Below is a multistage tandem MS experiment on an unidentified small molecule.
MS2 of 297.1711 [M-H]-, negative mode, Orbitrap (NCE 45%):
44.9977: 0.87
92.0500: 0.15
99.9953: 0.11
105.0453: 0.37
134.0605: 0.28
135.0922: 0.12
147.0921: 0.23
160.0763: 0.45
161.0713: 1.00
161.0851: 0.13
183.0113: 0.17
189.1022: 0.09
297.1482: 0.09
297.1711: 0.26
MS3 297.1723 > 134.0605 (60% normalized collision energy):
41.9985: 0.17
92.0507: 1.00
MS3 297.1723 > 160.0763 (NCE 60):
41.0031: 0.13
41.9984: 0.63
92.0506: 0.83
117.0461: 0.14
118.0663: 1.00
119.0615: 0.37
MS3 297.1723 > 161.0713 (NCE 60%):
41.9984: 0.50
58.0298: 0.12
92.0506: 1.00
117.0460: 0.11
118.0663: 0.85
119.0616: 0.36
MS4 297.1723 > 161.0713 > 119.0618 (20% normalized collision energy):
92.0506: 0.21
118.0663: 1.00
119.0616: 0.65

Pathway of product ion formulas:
C17H21N4O- -(C9H13N3)-> C8H8NO-
C17H21N4O- -(C7H11N3)-> C10H10NO-
C17H21N4O- -(C8H12N2)-> C9H9N2O- -(C2H2O)-> C7H7N2-
Determine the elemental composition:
C17H22N4O
What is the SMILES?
CC(=O)Nc1cccc(C(C)NCc2cnc3n2CCC3)c1
